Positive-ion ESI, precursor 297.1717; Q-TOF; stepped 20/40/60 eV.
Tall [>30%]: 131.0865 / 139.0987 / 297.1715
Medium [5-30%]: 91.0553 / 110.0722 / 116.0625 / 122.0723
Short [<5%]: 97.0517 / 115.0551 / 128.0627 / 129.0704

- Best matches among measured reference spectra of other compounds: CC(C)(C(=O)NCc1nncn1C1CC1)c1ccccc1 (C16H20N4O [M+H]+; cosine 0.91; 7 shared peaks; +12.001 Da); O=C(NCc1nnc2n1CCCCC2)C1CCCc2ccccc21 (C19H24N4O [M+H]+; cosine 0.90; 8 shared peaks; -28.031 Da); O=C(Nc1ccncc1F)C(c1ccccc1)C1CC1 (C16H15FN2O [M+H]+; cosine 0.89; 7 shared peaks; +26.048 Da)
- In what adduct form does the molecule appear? [M+H]+
- What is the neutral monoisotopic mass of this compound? 296.1637
- Which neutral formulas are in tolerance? C17H20N4O (+2.4 ppm), C13H25FO6 (+3.1 ppm), C15H25N2O2P (-3.2 ppm), C12H20F4N4 (+6.8 ppm), C12H26FN2O3P (-7.0 ppm); 21 CHNOPSFCl formulas within 10 ppm
- MolecularFormula: C17H20N4O
- Fragment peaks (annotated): 139.0987 C6H11N4+, 131.0865 C10H11+, 91.0553 C7H7+
- Enter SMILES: O=C(NCc1nncn1C1CC1)C1CCCc2ccccc21
